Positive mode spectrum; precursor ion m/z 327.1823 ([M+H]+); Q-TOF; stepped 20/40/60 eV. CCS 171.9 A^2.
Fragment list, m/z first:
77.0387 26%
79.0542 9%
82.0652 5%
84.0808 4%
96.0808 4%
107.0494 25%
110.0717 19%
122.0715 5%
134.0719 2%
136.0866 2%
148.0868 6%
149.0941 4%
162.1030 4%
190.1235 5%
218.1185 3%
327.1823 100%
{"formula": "C18H22N4O2", "smiles": "Cc1ccc(NC2CCN(C(=O)COc3ccccc3)CC2)nn1"}
